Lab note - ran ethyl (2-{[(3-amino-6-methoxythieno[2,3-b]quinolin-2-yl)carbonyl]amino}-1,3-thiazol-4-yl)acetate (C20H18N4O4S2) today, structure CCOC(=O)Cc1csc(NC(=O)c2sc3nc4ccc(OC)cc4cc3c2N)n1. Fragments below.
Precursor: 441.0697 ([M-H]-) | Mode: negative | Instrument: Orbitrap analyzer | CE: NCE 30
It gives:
#mz	Abund	Annotation
185.0391	32	C7H9N2O2S-
211.0183	15	C8H7N2O3S-
229.0442	92	C12H9N2OS-
297.0453	100
361.0403	49
395.0281	10	C18H11N4O3S2-
407.0822	17
441.0704	20	C20H17N4O4S2-
